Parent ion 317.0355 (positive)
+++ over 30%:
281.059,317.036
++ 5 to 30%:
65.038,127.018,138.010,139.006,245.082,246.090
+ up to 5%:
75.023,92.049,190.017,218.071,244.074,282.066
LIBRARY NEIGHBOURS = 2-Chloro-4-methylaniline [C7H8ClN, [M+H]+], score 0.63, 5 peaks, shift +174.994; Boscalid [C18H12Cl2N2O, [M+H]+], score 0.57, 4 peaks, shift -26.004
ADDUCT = [M+H]+
FORMULA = C15H10Cl2N4
FRAGMENTS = 281.059 C15H10ClN4+; 246.090 C15H10N4+; 245.082 C15H9N4+; 127.018 C6H6ClN+; 75.023 C6H3+
NEUTRAL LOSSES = ClH (hydrogen chloride) to 281.059
SMILES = Clc1cccc(Nc2nccc(-c3ccnc(Cl)c3)n2)c1
INSTRUMENT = Orbitrap ID-X, MSn scans merged into one pseudo-MS2
COLLISION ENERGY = stepped or merged NCE 20/40/60
